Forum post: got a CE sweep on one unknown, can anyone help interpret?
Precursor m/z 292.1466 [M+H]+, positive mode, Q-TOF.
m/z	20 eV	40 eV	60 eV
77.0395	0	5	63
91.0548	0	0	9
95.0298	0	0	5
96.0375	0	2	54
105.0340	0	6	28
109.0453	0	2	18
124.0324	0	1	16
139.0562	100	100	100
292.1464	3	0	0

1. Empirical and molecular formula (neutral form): C15H18FN3O2
2. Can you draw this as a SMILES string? COc1ccc(CN2CCC(c3nc(C)no3)C2)cc1F
